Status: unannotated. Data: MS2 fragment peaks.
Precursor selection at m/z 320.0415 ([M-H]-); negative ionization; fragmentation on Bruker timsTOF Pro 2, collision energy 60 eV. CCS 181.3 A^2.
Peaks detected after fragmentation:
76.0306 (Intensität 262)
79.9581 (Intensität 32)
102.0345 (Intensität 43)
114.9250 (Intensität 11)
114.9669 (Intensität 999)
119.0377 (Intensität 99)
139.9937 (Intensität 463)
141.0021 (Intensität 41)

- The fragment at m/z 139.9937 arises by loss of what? C6H8F2NO3
- What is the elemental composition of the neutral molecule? C12H13F2NO5S
- Predicted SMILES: c1(C(=O)NCC(C)C(=O)O)ccc(S(=O)(=O)C(F)F)cc1
- Chemical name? 3-[(4-difluoromethanesulfonylphenyl)formamido]-2-methylpropanoic acid
